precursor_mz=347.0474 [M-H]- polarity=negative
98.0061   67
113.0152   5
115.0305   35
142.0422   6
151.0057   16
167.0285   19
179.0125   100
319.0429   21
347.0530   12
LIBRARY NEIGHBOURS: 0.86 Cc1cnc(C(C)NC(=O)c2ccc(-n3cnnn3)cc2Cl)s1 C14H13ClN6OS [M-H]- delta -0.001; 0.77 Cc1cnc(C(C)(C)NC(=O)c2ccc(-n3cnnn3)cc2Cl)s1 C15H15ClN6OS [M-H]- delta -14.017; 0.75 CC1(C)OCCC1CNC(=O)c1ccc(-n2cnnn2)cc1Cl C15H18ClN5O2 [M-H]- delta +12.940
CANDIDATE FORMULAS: C14H13ClN6OS (-3.8 ppm), C8H10F5N6O2P (+6.8 ppm), C15H15ClF2O5 (-8.4 ppm); 132 CHNOPSFCl formulas within 10 ppm
FORMULA: C14H13ClN6OS
FRAGMENTS: 179.0125 C7H4ClN4-, 167.0285 C7H7N2OS-, 98.0061 C4H4NS-
RDBE: 11
SMILES: Cc1csc(C(C)NC(=O)c2ccc(-n3cnnn3)cc2Cl)n1
INSTRUMENT: Bruker timsTOF Pro 2
COLLISION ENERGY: 20/40/60 eV combined
CCS: 190.0
